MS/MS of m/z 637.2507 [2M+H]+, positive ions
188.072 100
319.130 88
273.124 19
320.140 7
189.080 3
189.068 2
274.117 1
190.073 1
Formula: C16H18N2O5
Fragments: 319.130 C16H19N2O5+; 273.124 C15H17N2O3+; 188.072 C11H10NO2+
Smiles: O=C(O)C1CN(C(=O)c2cccc(N3CCCC3=O)c2)CCO1
Instrument: Bruker timsTOF Pro 2
Collision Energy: 40 eV
Ccs: 223.9
